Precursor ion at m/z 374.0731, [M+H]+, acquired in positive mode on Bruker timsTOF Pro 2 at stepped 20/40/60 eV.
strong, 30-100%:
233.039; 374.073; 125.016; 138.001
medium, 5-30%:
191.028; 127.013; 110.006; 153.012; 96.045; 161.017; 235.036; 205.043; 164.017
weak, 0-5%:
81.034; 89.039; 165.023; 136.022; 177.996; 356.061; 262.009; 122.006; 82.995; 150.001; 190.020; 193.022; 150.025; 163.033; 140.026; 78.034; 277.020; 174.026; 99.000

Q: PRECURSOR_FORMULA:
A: C18H17ClN3O2S+
Q: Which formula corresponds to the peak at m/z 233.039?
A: C11H9N2O2S+
Q: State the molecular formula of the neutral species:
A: C18H16ClN3O2S
Q: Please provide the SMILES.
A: Cc1cc(CSc2ncccc2C(=O)NCc2cccc(Cl)c2)no1
